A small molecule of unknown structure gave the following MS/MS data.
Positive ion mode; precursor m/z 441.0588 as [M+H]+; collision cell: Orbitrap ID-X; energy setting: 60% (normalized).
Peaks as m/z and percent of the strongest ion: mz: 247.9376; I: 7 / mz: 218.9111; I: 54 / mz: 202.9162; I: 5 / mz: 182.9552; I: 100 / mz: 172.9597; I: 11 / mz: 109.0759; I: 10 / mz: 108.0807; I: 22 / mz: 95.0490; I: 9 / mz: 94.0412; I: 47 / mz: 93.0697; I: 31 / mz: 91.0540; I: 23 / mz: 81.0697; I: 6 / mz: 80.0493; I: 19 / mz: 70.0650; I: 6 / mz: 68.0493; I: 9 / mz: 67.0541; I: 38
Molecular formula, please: C17H21BrN4O3S. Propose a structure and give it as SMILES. COCc1cn(C2CC3CCC(C2)N3S(=O)(=O)c2ccccc2Br)nn1.
